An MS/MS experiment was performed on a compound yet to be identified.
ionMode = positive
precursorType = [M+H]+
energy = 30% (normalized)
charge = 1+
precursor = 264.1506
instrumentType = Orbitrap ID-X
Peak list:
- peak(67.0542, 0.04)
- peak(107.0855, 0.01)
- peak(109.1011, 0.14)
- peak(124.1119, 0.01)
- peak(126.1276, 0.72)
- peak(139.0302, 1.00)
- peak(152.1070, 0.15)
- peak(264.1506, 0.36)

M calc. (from [M+H]+): 264.1506 - 1.0073 = 263.1433 Da
5 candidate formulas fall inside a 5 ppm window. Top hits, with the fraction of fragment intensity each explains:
C14H18FN3O -0.3 ppm, 100%
C16H22ClN -2.9 ppm, 44%
C17H17N3 +4.1 ppm, 44%
C11H19F2N3O2 -4.6 ppm, 52%
The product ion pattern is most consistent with C14H18FN3O (mass error -0.3 ppm, RDBE 7).
Assign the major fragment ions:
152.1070 C9H14NO+, loss of C5H5FN2
139.0302 C6H4FN2O+, loss of C8H15N
126.1276 C8H16N+, loss of C6H3FN2O
109.1011 C8H13+, loss of C6H6FN3O
67.0542 C5H7+, loss of C9H12FN3O
Fragment-to-structure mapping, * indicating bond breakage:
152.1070 *C(=O)N1CC2CCCC(C2)C1
139.0302 *C(=O)Nc1ccc(F)nc1
126.1276 *N1CC2CCCC(C2)C1
109.1011 *CC1CCCC(C*)C1
Conclusion: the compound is O=C(Nc1ccc(F)nc1)N1CC2CCCC(C2)C1, formula C14H18FN3O.
